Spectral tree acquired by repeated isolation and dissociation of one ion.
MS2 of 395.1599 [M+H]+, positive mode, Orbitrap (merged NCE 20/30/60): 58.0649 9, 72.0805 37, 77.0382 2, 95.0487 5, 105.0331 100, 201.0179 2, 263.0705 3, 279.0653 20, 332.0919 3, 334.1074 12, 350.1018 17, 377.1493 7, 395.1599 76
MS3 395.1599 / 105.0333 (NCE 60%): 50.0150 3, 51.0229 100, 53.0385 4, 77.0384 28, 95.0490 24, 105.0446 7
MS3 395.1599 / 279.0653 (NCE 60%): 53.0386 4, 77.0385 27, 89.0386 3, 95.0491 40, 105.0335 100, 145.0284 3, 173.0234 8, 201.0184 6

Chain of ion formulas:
C22H23N2O5+, minus C15H18N2O4 gives C7H5O+
C22H23N2O5+, minus C5H12N2O gives C17H11O4+
{"formula": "C22H22N2O5", "smiles": "CN(C)CCN1C(=O)C(=O)C(=C(O)c2ccccc2)C1c1ccc2c(c1)OCO2"}
